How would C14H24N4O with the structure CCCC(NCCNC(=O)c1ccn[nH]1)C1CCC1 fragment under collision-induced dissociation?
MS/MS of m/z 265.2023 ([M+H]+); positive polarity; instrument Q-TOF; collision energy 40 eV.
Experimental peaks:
msms:
  - {MZ: 138.0668, ab: 100}
  - {MZ: 94.0406, ab: 66}
  - {MZ: 95.0247, ab: 64}
  - {MZ: 69.0713, ab: 3}
